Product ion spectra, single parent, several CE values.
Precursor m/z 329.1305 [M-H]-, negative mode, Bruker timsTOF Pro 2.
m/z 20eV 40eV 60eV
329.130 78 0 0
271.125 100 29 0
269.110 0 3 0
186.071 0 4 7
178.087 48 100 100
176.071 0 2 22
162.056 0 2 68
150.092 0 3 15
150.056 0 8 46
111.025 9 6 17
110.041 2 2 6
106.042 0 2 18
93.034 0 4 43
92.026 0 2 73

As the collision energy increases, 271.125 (C16H16FN2O-) gives way to 178.087 (C10H12NO2-) as the dominant ion.
fragments	271.125 C16H16FN2O-, 178.087 C10H12NO2-, 176.071 C10H10NO2-, 162.056 C9H8NO2-, 150.092 C9H12NO-, 150.056 C8H8NO2-, 106.042 C7H6O-, 93.034 C6H5O-
formula	C18H19FN2O3
smiles	CCN(C)C(=O)c1cccc(OCC(=O)Nc2cccc(F)c2)c1
